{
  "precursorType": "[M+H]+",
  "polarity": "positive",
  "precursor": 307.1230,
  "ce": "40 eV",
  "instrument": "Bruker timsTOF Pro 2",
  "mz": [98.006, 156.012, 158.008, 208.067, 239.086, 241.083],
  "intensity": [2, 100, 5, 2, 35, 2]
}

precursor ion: C14H19N4O2S+
fragments: 239.086 C11H15N2O2S+, 156.012 C6H6NO2S+
formula: C14H18N4O2S
smiles: COCc1nc(C(=O)N2CCCC2Cn2cccn2)cs1
